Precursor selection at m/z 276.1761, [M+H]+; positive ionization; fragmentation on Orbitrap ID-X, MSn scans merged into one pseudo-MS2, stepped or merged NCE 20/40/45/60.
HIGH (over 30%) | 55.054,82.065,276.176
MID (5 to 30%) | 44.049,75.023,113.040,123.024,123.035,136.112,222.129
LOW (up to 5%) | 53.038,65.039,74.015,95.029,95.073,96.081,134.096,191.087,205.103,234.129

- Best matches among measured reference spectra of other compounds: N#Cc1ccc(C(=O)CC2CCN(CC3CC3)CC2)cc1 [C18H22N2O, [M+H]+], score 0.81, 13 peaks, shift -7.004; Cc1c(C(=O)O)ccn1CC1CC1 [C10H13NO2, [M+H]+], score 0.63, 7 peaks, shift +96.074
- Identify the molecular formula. C17H22FNO
- Ion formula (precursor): C17H23FNO+
- What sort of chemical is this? Carbonyl compounds
- Propose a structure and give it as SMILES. O=C(CC1CCN(CC2CC2)CC1)c1ccc(F)cc1
